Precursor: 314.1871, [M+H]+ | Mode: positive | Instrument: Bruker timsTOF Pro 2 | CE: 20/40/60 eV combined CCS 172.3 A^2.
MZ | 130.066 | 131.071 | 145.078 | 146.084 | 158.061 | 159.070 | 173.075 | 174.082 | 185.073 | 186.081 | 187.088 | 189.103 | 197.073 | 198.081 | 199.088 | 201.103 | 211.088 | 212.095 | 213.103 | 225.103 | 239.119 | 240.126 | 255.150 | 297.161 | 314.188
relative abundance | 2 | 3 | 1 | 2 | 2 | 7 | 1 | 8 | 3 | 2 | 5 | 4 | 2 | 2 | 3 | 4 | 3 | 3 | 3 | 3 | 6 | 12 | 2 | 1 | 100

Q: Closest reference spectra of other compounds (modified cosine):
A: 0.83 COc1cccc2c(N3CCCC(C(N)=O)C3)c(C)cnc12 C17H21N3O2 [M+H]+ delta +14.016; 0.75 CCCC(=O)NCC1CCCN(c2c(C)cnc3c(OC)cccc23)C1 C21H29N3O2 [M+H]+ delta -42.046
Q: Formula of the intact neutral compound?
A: C18H23N3O2
Q: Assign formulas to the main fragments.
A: 240.126 C15H16N2O+, 239.119 C15H15N2O+, 187.088 C11H11N2O+, 174.082 C10H10N2O+, 159.070 C10H9NO+
Q: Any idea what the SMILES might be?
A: COc1cccc2c(N3CCCC(CC(N)=O)C3)c(C)cnc12
